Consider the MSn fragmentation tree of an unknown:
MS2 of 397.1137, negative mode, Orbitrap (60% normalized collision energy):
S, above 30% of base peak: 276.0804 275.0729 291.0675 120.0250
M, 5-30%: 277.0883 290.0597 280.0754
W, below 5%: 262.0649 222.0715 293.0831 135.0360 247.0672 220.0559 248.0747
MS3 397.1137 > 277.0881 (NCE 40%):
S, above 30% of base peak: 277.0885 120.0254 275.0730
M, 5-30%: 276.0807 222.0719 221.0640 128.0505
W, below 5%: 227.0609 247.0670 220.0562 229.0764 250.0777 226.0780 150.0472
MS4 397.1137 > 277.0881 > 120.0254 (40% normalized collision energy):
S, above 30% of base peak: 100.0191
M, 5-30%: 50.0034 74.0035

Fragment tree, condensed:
C20H18FN4O2S- -(C4H8O2S)-> C16H10FN4- -(C9H7N3)-> C7H3FN-
adduct: [M-H]-
formula: C20H19FN4O2S
class: Aminoquinolines and derivatives
smiles: CC(C)(C)S(=O)(=O)c1ccc2nccc(Nc3n[nH]c4ccc(F)cc34)c2c1
